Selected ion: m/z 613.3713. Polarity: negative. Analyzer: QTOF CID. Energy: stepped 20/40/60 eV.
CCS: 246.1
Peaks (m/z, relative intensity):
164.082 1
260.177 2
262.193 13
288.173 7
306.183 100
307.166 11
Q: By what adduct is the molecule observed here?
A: [2M-H]-
Q: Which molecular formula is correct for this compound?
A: C16H25N3O3
Q: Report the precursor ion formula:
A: C32H49N6O6-
Q: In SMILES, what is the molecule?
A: CC(C)CC(CNC(=O)C1CC1c1cncn1C)CC(=O)O
Q: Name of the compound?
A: (3S)-5-methyl-3-({[(1RS,2RS)-2-(1-methyl-1H-imidazol-5-yl)cyclopropyl]formamido}methyl)hexanoic acid
